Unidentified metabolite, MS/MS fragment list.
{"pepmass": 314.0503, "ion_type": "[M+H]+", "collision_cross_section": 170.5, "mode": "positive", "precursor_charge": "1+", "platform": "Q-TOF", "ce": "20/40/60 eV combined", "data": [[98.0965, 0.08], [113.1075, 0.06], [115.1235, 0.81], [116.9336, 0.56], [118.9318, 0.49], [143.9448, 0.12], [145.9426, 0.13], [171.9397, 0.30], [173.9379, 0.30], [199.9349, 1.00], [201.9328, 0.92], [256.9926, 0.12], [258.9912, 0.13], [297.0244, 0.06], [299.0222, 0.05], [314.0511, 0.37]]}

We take [M+H]+, so the intact neutral weighs 314.0503 - 1.0073 = 313.0430 Da.
The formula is C12H16BrN3O2 (+1.4 ppm, RDBE 6).
Explained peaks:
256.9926 C9H10BrN2O2+, loss of C3H7N
199.9349 C6H3BrNO2+, loss of C6H14N2
171.9397 C5H3BrNO+, loss of C7H14N2O
143.9448 C4H3BrN+, loss of C8H14N2O2
115.1235 C6H15N2+, loss of C6H2BrNO2
Possible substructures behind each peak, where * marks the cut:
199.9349 *C(=O)c1c[nH]c(=O)c(Br)c1
171.9397 *c1c[nH]c(=O)c(Br)c1
115.1235 *N1CC(C)NC(C)C1
Record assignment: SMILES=CC1CN(C(=O)c2c[nH]c(=O)c(Br)c2)CC(C)N1; formula=C12H16BrN3O2
Because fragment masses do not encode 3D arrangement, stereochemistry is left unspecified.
